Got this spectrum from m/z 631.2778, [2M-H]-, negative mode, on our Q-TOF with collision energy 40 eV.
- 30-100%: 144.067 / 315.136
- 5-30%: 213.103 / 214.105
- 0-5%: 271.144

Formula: C17H20N2O4
Fragments: 315.136 C17H19N2O4-; 271.144 C16H19N2O2-; 213.103 C13H13N2O-; 144.067 C6H10NO3-
Rdbe: 9
Smiles: O=C(O)CC1COCCN1C(=O)CCc1ccc2[nH]ccc2c1
